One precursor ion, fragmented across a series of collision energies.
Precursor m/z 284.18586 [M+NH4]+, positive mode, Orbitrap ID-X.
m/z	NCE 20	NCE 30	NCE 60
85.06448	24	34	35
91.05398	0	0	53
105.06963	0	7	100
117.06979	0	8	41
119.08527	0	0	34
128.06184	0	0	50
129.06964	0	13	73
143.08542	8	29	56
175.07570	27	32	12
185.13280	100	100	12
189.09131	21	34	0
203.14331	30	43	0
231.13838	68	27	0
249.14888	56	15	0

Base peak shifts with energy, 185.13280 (C14H17+) first, then 105.06963 (C8H9+) at the top of the ramp.
{"formula": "C15H22O4", "class": "Terpene lactones", "np_class": "Terpenoids / Sesquiterpenoids", "smiles": "C=C1C(=O)OC2CC(C)=C(C(C)CCCO)C(O)C12", "name": "britannilactone", "reported_from": "Pentanema britannicum, Inula japonica"}
